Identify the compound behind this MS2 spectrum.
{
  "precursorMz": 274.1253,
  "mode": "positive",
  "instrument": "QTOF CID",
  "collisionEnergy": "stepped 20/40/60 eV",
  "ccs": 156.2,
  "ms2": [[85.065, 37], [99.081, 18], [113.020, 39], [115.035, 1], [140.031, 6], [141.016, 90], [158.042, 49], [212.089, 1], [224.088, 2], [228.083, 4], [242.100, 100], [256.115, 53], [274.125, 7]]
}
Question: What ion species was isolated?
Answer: [M+H]+
Question: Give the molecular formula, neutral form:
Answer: C13H17F2NO3
Question: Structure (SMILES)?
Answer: COCC(C)(CCO)NC(=O)c1ccc(F)c(F)c1
